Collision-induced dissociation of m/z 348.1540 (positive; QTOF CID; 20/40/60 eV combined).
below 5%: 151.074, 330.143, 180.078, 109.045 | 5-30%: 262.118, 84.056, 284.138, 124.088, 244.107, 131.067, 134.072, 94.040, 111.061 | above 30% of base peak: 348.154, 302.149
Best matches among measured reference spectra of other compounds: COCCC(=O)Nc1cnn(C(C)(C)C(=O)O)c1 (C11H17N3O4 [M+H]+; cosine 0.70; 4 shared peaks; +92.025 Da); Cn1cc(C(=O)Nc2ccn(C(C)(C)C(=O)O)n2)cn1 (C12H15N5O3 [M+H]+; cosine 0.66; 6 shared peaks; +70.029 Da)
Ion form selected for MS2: [M+H]+
Which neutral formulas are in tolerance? C20H26ClNS (-2.1 ppm), C15H20F3N3O3 (+3.0 ppm), C13H28F2NO3PS (-8.2 ppm); 61 CHNOPSFCl formulas within 10 ppm
Composition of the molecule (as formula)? C15H20F3N3O3
Best-matching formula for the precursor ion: C15H21F3N3O3+
Elucidated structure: CC(C)(C(=O)O)n1ccc(NC(=O)C2CCCC(C(F)(F)F)C2)n1
Chemical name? 2-methyl-2-{3-[3-(trifluoromethyl)cyclohexaneamido]-1H-pyrazol-1-yl}propanoic acid
